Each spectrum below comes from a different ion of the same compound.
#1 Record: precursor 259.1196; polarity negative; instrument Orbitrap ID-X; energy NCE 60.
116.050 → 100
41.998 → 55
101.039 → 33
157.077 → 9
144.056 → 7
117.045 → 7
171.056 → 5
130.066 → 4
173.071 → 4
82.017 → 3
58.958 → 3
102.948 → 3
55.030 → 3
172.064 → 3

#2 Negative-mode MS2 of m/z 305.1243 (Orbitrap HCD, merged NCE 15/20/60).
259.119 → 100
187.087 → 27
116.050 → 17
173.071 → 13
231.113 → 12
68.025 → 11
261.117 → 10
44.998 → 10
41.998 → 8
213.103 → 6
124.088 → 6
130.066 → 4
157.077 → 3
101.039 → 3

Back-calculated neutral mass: 260.1269 from 259.1196 as [M-H]-, 260.1261 from 305.1243 as [M+HCOO]-.
Neutral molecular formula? C13H16N4O2
MS2 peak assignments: from the [M-H]- precursor, 171.056 C10H7N2O-, 144.056 C8H6N3-, 41.998 CNO-
Give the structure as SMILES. CC(O)CNC(=O)Cn1cc(-c2ccccc2)nn1
